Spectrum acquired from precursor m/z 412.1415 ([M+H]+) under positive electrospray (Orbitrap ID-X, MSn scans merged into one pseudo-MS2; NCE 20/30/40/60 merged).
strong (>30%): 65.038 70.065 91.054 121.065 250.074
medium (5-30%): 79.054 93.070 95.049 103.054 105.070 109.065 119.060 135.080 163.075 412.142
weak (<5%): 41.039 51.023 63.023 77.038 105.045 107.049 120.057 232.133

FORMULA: C22H22ClN3O3
SMILES: COc1ccccc1CCC(=O)N1CCCC1c1nc(-c2cccc(Cl)c2)no1
NAME: 1-{2-[3-(3-CHLOROPHENYL)-1,2,4-OXADIAZOL-5-YL]PYRROLIDIN-1-YL}-3-(2-METHOXYPHENYL)PROPAN-1-ONE
